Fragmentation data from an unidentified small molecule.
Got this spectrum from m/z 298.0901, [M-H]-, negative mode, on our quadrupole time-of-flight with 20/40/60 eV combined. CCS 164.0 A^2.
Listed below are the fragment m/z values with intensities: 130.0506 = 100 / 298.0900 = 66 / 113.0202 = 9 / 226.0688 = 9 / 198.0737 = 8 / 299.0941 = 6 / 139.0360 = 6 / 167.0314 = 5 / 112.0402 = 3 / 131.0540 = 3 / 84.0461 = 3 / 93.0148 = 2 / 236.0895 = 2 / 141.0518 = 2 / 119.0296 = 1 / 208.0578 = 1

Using [M-H]-, the arithmetic 298.0901 + 1.0073 gives 299.0974 Da for M.
Accurate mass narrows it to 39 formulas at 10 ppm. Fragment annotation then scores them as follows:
C14H15F2NO4 +1.5 ppm, 96%
C8H19FN5O2PS -2.5 ppm, 96%
C8H16F2N5O3P +5.0 ppm, 96%
Parsimony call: C14H15F2NO4 (+1.5 ppm, RDBE 7) beats C8H16F2N5O3P, which covers the fragments equally but needs more heteroatom kinds.
Main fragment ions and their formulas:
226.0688 C11H10F2NO2-, loss of C3H4O2
198.0737 C10H10F2NO-, loss of C4H4O3
167.0314 C9H5F2O-, loss of C5H9NO3
139.0360 C8H5F2-, loss of C6H9NO4
130.0506 C5H8NO3-, loss of C9H6F2O
113.0202 C6H3F2-, loss of C8H11NO4
112.0402 C5H6NO2-, loss of C9H8F2O2
Compound: O=C(O)C1CC(O)CN1C(=O)CCc1ccc(F)c(F)c1; Formula: C14H15F2NO4
